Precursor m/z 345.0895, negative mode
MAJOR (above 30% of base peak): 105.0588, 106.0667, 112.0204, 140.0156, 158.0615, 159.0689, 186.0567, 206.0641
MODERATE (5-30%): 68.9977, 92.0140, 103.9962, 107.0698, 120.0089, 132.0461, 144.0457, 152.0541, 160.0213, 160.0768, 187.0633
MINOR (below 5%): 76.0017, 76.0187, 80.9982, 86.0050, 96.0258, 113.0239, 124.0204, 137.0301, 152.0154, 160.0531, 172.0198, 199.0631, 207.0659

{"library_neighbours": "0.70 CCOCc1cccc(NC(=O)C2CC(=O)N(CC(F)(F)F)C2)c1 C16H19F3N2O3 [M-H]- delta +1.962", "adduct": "[M-H]-", "neutral_mass": "346.0963", "formula": "C15H17F3N2O2S", "groups": "amide, lactam, thioether, benzene ring, trifluoromethyl", "smiles": "CSCc1cccc(NC(=O)C2CC(=O)N(CC(F)(F)F)C2)c1", "instrument": "Bruker timsTOF Pro 2", "collision_energy": "60 eV", "ccs": "182.5"}
